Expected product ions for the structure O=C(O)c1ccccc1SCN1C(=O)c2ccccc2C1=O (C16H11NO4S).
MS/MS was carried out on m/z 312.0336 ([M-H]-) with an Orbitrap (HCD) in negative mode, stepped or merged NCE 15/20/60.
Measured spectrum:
41.998,6 = CNO-|109.011,32 = C6H5S-|146.024,100 = C8H4NO2-|164.017,27 = C8H6NOS-|268.043,12 = C15H10NO2S-|312.033,10 = C16H10NO4S-
